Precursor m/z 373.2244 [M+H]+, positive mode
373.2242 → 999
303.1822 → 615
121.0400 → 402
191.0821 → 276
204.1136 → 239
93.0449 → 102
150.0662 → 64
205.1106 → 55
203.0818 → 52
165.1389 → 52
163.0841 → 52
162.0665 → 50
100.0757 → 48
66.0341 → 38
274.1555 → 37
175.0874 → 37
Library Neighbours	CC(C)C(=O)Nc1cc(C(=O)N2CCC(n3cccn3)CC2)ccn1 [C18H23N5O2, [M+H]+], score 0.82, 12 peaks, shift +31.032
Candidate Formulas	C20H28N4O3 (+2.6 ppm), C18H30F2N4S (+3.2 ppm), C17H29F5N2O (-7.7 ppm); 49 CHNOPSFCl formulas within 10 ppm
Formula	C20H28N4O3
Precursor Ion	C20H29N4O3+
Groups	amide, lactam, pyridine, piperidine
Smiles	CC(C)C(=O)Nc1cc(C(=O)N2CCC(N3CCCCC3=O)CC2)ccn1
Instrument	Bruker timsTOF Pro 2
Collision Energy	20/40/60 eV combined
Ccs	190.1
